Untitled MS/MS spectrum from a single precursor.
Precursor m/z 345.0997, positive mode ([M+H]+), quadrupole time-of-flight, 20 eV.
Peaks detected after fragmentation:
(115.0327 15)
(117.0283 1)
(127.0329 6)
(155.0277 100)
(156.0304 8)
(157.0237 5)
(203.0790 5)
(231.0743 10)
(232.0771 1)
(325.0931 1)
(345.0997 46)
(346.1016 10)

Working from [M+H]+: M = 345.0997 - 1.0073 = 344.0924 Da.
Elemental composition C14H15F3N4OS (+1.6 ppm, RDBE 8), picked from 91 formulas within 10 ppm.
Fragment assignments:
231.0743 C10H10F3N2O+, loss of C4H6N2S
203.0790 C9H10F3N2+, loss of C5H6N2OS
155.0277 C6H7N2OS+, loss of C8H9F3N2
127.0329 C5H7N2S+, loss of C9H9F3N2O
115.0327 C4H7N2S+, loss of C10H9F3N2O
The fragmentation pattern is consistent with CN(C(=O)Cn1nc(C(F)(F)F)c2c1CCCC2)c1nccs1, formula C14H15F3N4OS.
